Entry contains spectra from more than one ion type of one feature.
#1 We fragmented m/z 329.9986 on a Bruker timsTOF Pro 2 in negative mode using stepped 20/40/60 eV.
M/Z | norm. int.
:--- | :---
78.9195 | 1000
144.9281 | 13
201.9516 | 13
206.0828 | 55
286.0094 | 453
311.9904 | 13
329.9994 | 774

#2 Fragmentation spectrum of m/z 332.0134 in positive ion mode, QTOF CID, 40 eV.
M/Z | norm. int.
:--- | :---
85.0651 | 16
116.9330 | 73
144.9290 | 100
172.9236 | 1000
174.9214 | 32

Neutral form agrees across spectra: 331.0059 from 329.9986 as [M-H]-; 331.0061 from 332.0134 as [M+H]+.
- Which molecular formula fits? C12H14BrNO5
- MS2 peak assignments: from the [M-H]- precursor, 286.0094 C11H13BrNO3-, 206.0828 C11H12NO3-, 78.9195 Br-
- Molecular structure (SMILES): O=C(O)CN(C(=O)c1coc(Br)c1)C1CCOCC1
